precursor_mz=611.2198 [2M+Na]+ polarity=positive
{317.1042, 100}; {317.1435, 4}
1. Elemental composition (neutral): C13H18N4O2S
2. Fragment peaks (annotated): 317.1042 C13H18N4NaO2S+
3. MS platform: Bruker timsTOF Pro 2
4. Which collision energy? 40 eV
5. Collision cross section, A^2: 250.5
